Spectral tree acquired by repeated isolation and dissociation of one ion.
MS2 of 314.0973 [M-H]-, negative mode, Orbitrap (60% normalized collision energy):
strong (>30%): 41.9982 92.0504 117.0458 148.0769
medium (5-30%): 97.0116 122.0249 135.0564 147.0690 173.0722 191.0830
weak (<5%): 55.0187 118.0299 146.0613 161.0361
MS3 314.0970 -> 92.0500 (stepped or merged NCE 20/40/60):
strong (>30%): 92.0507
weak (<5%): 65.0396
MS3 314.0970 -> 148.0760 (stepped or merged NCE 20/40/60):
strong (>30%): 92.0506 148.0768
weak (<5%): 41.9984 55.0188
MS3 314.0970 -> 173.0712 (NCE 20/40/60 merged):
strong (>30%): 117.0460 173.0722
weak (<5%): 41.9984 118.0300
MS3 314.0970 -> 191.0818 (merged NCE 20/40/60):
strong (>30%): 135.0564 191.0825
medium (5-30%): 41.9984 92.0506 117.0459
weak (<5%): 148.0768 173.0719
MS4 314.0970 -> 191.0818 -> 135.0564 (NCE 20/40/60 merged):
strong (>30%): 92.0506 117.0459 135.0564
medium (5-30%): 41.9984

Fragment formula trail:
C16H16N3O2S- -(C10H10N2O2S)-> C6H6N-
C16H16N3O2S- -(C7H6N2OS)-> C9H10NO-
C16H16N3O2S- -(C6H7NOS)-> C10H9N2O-
C16H16N3O2S- -(C6H5NS)-> C10H11N2O2- -(C3H4O)-> C7H7N2O-
Molecular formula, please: C16H17N3O2S
Tentative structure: CCC(=O)Nc1ccc(C(=O)NN=Cc2sccc2C)cc1
